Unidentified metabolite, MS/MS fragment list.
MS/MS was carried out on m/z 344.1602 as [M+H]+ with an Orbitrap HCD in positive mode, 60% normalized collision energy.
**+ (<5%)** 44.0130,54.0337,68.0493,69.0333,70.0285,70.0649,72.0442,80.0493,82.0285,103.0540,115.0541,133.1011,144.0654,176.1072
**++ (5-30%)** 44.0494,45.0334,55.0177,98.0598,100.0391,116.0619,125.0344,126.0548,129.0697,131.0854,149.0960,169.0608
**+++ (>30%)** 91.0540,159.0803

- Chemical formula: C18H21N3O4
- Give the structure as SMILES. O=C(NCc1cn(CCO)c(=O)[nH]c1=O)c1ccc2c(c1)CCCC2
